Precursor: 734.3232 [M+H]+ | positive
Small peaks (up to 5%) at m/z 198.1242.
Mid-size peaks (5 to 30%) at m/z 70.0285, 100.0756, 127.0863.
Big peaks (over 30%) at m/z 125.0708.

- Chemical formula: C40H49Cl2N5O4
- Top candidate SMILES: CCOc1cc(C(C)(C)C)ccc1C1=NC(C)(c2ccc(Cl)cc2)C(C)(c2ccc(Cl)cc2)N1C(=O)N1CCN(CC(=O)N2CCOCC2)CC1
- Which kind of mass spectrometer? Orbitrap ID-X
- Energy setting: NCE 60%
